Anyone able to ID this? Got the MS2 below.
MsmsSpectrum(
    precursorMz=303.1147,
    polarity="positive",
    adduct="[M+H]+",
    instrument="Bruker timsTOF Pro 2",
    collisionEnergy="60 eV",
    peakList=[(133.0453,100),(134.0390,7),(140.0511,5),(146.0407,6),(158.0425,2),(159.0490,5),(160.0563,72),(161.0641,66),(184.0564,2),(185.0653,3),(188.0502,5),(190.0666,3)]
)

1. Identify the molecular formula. C16H15FN2O3
2. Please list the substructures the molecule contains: carboxylic acid; amide; benzene ring; pyridine; aryl fluoride
3. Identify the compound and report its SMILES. c1c(C(=O)NC2(C(=O)O)CCC2)c(C)nc2cc(F)ccc12
